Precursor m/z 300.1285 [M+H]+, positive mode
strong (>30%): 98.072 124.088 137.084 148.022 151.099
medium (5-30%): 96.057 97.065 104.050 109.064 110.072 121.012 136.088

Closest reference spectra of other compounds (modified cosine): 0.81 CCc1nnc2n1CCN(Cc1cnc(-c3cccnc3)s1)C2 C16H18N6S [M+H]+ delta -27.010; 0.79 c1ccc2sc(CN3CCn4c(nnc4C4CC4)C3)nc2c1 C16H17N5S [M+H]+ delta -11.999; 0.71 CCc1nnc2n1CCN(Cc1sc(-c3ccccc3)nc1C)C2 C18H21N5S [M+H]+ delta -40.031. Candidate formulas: C12H18FN5OS (-1.3 ppm), C15H17N5S (+2.5 ppm), C14H19ClFN3O (+3.9 ppm), C11H25NO4S2 (-4.3 ppm); 30 CHNOPSFCl formulas within 10 ppm. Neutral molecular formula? C15H17N5S. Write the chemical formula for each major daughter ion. 151.099 C7H11N4+, 148.022 C8H6NS+, 124.088 C6H10N3+, 110.072 C5H8N3+, 98.072 C4H8N3+. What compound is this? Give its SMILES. CCc1nnc2n1CCN(Cc1nc3ccccc3s1)C2. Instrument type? Bruker timsTOF Pro 2. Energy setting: 60 eV. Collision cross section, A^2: 164.3.
